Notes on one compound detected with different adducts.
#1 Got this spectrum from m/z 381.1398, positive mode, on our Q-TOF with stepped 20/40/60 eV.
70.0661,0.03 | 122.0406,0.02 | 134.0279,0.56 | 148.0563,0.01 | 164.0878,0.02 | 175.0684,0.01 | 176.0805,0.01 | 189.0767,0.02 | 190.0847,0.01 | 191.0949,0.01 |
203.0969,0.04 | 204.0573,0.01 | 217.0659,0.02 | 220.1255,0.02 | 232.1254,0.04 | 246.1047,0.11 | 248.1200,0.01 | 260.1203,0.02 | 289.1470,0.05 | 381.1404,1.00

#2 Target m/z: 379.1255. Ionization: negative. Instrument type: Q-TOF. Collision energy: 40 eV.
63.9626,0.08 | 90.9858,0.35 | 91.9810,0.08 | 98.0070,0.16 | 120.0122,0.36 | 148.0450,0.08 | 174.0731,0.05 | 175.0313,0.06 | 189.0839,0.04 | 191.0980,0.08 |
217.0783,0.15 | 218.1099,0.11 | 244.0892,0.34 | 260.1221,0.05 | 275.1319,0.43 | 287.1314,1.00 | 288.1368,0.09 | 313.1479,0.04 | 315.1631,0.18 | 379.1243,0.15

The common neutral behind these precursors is 380.1325 from 381.1398 as [M+H]+; 380.1328 from 379.1255 as [M-H]-.
Q: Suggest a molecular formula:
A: C17H21FN4O3S
Q: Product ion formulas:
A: from the [M-H]- precursor, 287.1314 C15H16FN4O-; 275.1319 C14H16FN4O-; 244.0892 C13H11FN3O-; 120.0122 C3H6NO2S-; 90.9858 C2H3O2S-
Q: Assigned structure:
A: O=S1(=O)CCCN1CC(=O)Nc1cnn(-c2ccc(F)cc2)c1CCC
